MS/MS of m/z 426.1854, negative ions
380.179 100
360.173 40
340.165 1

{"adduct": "[M+HCOO]-", "formula": "C19H25F2N3O3", "fragments": "380.179 C19H24F2N3O3-; 360.173 C19H23FN3O3-", "smiles": "O=C(CNC(=O)C1CCN(C(=O)CCc2ccccc2)CC1)NCC(F)F", "instrument": "Bruker timsTOF Pro 2", "collision_energy": "20 eV", "ccs": "205.1"}
